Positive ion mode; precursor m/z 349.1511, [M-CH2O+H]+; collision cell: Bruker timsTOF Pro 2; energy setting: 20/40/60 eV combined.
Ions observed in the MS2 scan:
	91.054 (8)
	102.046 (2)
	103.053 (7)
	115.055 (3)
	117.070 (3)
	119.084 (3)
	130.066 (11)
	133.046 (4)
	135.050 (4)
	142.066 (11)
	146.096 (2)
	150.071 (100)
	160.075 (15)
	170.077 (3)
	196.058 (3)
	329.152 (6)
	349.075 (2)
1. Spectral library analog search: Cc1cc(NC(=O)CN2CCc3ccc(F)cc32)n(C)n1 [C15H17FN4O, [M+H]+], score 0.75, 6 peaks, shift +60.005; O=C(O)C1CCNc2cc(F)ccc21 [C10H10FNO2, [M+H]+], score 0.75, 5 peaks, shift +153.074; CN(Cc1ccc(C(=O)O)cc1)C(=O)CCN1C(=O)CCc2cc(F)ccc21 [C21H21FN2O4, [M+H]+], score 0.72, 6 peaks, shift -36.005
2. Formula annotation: C20H21F3N2O2
3. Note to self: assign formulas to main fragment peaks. 196.058 C10H8F2NO+, 170.077 C9H10F2N+, 160.075 C10H10NO+, 150.071 C9H9FN+, 130.066 C9H8N+, 115.055 C9H7+, 103.053 C8H7+, 91.054 C7H7+
4. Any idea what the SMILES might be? O=C(NCCc1ccccc1C(F)(F)F)N1CCOC(c2ccccc2)C1
